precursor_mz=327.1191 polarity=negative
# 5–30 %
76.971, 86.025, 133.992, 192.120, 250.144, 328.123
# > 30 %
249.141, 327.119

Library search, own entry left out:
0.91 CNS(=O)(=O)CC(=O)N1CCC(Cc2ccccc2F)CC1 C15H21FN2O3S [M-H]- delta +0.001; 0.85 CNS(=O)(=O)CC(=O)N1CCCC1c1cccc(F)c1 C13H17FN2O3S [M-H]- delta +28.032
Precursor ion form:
[M-H]-
Elemental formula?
C15H21FN2O3S
Which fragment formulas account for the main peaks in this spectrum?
192.120 C12H15FN-; 133.992 C3H4NO3S-; 76.971 CHO2S-
Output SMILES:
C1CC(Cc2ccc(F)cc2)CCN1C(=O)CS(=O)(=O)NC
MS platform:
Bruker timsTOF Pro 2
CE:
20 eV
CCS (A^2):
177.6
